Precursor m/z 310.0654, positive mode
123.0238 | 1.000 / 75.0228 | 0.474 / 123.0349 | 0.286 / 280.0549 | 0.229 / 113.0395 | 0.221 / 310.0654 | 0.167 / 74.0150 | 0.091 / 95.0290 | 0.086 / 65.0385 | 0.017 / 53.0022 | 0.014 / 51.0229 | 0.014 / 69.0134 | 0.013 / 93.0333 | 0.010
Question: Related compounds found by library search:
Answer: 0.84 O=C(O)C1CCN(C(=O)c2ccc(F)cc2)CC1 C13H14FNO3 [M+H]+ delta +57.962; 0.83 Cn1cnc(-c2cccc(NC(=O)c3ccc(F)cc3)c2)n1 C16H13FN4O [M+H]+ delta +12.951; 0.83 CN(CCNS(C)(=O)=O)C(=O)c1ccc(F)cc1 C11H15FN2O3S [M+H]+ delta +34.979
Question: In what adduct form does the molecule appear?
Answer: [M+H]+
Question: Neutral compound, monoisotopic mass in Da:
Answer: 309.0583
Question: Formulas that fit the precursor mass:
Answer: C13H12FN3O3S (-0.7 ppm), C9H16F4NO2PS (+1.9 ppm), C7H18Cl2FN5OS (-3.9 ppm), C6H15ClF2N5O3P (+3.9 ppm); 33 CHNOPSFCl formulas within 5 ppm
Question: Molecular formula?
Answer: C13H12FN3O3S
Question: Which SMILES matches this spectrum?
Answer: CSc1nnc(C)c(=O)n1COC(=O)c1cccc(F)c1
Question: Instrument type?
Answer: Orbitrap ID-X, MSn scans merged into one pseudo-MS2
Question: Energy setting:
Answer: merged NCE 15/20/40/60
